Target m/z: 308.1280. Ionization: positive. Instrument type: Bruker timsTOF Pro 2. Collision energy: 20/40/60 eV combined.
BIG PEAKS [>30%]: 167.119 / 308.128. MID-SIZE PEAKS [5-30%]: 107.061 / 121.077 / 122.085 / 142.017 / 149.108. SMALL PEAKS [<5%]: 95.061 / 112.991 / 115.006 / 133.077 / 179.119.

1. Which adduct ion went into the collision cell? [M+H]+
2. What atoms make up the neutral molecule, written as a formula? C14H18ClN5O
3. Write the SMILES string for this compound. Cn1ccnc1C1OCCCC1CNc1ncc(Cl)cn1
4. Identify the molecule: 5-chloro-N-{[(2R,3S)-2-(1-methyl-1H-imidazol-2-yl)oxan-3-yl]methyl}pyrimidin-2-amine
